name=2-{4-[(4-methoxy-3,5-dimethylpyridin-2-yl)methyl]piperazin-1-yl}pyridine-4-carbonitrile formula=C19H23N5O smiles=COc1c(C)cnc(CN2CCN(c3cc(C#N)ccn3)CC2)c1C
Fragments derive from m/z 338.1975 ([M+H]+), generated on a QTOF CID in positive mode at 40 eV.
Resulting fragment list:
mz 193.134 intens 12; mz 172.088 intens 16; mz 150.092 intens 75; mz 146.072 intens 42; mz 120.081 intens 100; mz 93.070 intens 26; mz 91.055 intens 8; mz 77.039 intens 11
CCS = 191.5
